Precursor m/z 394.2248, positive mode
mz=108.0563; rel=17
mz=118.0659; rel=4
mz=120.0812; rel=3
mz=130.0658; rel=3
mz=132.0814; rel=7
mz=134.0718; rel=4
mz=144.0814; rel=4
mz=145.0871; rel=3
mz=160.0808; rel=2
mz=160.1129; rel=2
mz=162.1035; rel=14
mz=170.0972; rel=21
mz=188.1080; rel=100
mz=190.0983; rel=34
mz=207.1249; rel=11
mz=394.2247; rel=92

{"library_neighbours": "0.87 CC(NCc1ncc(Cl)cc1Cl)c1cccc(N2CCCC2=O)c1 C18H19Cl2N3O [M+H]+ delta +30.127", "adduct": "[M+H]+", "neutral_mass": "393.2165", "formula": "C22H27N5O2", "smiles": "CC(NC(=O)C1CCN(c2cnccn2)CC1)c1cccc(N2CCCC2=O)c1", "instrument": "Bruker timsTOF Pro 2", "collision_energy": "20/40/60 eV combined", "ccs": "187.2"}
